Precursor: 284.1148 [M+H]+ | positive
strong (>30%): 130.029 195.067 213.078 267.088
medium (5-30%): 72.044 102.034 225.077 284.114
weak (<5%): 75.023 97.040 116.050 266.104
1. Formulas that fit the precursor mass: C9H16F3N5S (-1.2 ppm), C14H13N5O2 (+2.1 ppm), C10H18FNO7 (+2.8 ppm), C11H17ClF3N3 (+4.3 ppm), C10H21NO6S (-5.1 ppm); 21 CHNOPSFCl formulas within 10 ppm
2. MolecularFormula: C14H13N5O2
3. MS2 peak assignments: 267.088 C14H11N4O2+; 213.078 C11H9N4O+; 195.067 C11H7N4+
4. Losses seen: H3N (ammonia) to 267.088
5. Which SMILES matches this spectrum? N#Cc1ccc(C(=O)Nc2ccn(CCC(N)=O)n2)cc1
6. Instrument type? Bruker timsTOF Pro 2
7. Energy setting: 20/40/60 eV combined
8. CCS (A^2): 171.2
